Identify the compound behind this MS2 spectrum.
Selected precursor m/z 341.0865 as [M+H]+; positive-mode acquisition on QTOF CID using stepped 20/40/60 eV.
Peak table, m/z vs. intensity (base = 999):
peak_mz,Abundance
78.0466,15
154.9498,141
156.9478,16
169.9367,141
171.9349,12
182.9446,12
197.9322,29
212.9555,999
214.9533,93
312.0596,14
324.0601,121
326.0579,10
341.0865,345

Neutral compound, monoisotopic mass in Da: 340.0786. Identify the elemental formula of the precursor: C15H22BrN2O2+. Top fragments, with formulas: 324.0601 C15H19BrNO2+; 212.9555 C8H6BrO2+; 169.9367 C6H3BrO+; 154.9498 C6H4Br+. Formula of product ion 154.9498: C6H4Br+. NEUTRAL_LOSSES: H3N (ammonia) to 324.0601. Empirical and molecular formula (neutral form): C15H21BrN2O2. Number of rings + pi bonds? 6. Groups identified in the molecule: amide, methoxy, primary amine, benzene ring, piperidine, aryl bromide. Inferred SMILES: COc1cc(Br)ccc1C(=O)N1CCCC(C(C)N)C1.
